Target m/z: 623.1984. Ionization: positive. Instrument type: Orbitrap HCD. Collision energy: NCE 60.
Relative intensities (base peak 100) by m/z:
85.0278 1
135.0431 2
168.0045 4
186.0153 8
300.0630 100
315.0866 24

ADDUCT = [M+H]+
FORMULA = C29H34O15
NP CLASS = Shikimates and Phenylpropanoids > Flavonoids > Flavones
SMILES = COc1ccc(-c2cc(=O)c3c(O)c(OC)c(OC4OC(COC5OC(C)C(O)C(O)C5O)C(O)C(O)C4O)cc3o2)cc1
NAME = Pectolinarin
